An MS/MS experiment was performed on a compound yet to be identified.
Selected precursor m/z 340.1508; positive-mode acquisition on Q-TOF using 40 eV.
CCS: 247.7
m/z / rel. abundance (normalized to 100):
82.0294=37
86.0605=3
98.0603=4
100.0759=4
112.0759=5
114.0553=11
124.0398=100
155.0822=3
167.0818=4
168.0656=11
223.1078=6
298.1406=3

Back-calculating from [M+H]+, 340.1508 - 1.0073 yields a neutral mass of 339.1435 Da.
50 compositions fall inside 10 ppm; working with C15H21N3O6 (+1.4 ppm; RDBE 7).
How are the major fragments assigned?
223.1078 C11H15N2O3+, loss of C4H7NO3
168.0656 C8H10NO3+, loss of C7H12N2O3
124.0398 C6H6NO2+, loss of C9H16N2O4
114.0553 C5H8NO2+, loss of C10H14N2O4
82.0294 C4H4NO+, loss of C11H18N2O5
Fragmentation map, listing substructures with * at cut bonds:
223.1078 *CC1CN(C(=O)c2c(C)noc2C)CCO1
124.0398 *C(=O)c1c(C)noc1C
Taken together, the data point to CC(=O)N(CC(=O)O)CC1CN(C(=O)c2c(C)noc2C)CCO1 (C15H21N3O6).
